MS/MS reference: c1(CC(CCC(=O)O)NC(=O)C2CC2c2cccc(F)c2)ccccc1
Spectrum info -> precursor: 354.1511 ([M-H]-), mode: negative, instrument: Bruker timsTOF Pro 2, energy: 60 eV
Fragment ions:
**m (5-30%)** 82.029 [C4H4NO-] / 95.029 [C6H4F-] / 189.068
**s (>30%)** 91.054 [C7H7-] / 115.055 [C9H7-] / 133.047 / 135.060 [C9H8F-] / 161.040
CCS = 195.5
